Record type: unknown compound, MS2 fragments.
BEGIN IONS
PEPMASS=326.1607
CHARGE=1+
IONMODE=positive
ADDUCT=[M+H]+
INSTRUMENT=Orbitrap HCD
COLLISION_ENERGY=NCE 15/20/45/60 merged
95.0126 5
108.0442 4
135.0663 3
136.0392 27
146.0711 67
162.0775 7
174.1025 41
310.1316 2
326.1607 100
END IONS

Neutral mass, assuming [M+H]+: 326.1607 - 1.0073 = 325.1534 Da.
Of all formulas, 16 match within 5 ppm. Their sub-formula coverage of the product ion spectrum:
C12H20ClN9 +1.2 ppm, 75%
C17H19N5O2 -1.4 ppm, 98%
C14H20FN5O3 -4.9 ppm, 98%
Result: C17H19N5O2 (-1.4 ppm, RDBE 11). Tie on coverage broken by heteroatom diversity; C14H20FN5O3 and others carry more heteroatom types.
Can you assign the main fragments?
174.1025 C10H12N3+, loss of C7H8N2O2
146.0711 C8H8N3+, loss of C9H12N2O2
136.0392 C7H6NO2+, loss of C10H14N4
108.0442 C6H6NO+, loss of C11H14N4O
Portions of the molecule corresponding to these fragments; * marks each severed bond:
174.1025 *CCc1nc2cccnc2n1CC
146.0711 *c1nc2cccnc2n1CC
136.0392 *C(=O)c1ccc(OC)nc1
108.0442 *c1ccc(OC)nc1
Everything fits CCn1c(CCNC(=O)c2ccc(OC)nc2)nc2cccnc21, a C17H19N5O2 molecule.
